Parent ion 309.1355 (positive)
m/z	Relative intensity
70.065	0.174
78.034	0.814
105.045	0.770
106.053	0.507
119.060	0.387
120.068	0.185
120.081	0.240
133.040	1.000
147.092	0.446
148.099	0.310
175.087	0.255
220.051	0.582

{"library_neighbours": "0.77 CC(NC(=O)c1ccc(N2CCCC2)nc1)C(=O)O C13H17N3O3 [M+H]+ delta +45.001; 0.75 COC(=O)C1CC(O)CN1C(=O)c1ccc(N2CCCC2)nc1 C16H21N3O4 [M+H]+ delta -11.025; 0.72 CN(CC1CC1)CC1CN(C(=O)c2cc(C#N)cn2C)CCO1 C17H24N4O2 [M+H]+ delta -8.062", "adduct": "[M+H]+", "neutral_mass": "308.1273", "candidate_formulas": "C14H17FN4O3 (-0.8 ppm), C17H16N4O2 (+2.9 ppm), C12H14F2N8 (-8.8 ppm); 35 CHNOPSFCl formulas within 10 ppm", "formula": "C17H16N4O2", "fragments": "220.051 C13H6N3O+; 148.099 C9H12N2+; 147.092 C9H11N2+; 133.040 C7H5N2O+; 119.060 C7H7N2+; 106.053 C6H6N2+; 105.045 C6H5N2+; 78.034 C5H4N+", "rdbe": "12", "groups": "amide, phenol, nitrile, benzene ring, pyridine, pyrrolidine", "smiles": "N#Cc1ccc(O)c(NC(=O)c2ccc(N3CCCC3)nc2)c1", "instrument": "Bruker timsTOF Pro 2", "collision_energy": "60 eV", "ccs": "183.9"}
